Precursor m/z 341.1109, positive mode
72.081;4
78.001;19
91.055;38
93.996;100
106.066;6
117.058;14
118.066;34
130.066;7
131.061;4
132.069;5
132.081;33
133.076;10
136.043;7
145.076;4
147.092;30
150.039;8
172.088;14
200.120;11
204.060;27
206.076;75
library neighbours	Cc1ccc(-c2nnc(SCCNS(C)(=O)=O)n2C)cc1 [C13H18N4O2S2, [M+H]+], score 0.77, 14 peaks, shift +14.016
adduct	[M+H]+
candidate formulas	C14H20N4O2S2 (+2.5 ppm), C11H16ClF3N6O (+2.9 ppm), C10H17F5N2O5 (-6.3 ppm); 88 CHNOPSFCl formulas within 10 ppm
formula	C14H20N4O2S2
fragments	206.076 C10H12N3S+, 204.060 C10H10N3S+, 172.088 C10H10N3+, 136.043 C4H10NO2S+, 93.996 CH4NO2S+, 91.055 C7H7+, 78.001 CH4NOS+
smiles	CNS(=O)(=O)CCCSc1nnc(-c2ccc(C)cc2)n1C
instrument	Bruker timsTOF Pro 2
collision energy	60 eV
ccs	180.2
